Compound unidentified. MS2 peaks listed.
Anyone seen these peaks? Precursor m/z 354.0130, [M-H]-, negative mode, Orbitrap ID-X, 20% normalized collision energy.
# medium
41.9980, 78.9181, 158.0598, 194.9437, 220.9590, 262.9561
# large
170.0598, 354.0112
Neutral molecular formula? C18H14BrNO2. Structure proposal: O=C(NCc1ccccc1)C1=Cc2cc(Br)ccc2OC=C1. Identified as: N-benzyl-7-bromo-1-benzoxepine-4-carboxamide.
